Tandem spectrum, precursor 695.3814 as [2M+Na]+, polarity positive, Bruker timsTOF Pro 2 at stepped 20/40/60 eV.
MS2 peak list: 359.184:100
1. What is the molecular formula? C20H24N4O
2. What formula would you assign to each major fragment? 359.184 C20H24N4NaO+
